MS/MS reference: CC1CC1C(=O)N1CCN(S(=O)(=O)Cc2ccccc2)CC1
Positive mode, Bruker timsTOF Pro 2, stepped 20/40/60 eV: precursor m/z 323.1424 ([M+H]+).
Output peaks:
{"masses": [83.049, 85.076, 91.054, 167.119, 177.139, 241.101, 259.181, 323.142],
 "heights": [148, 41, 999, 66, 88, 54, 132, 47],
 "assignment": ["C5H7O+", "C4H9N2+", "C7H7+", "C9H15N2O+", "", "C11H17N2O2S+", "", "C16H23N2O3S+"]}
Collision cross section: 170.3
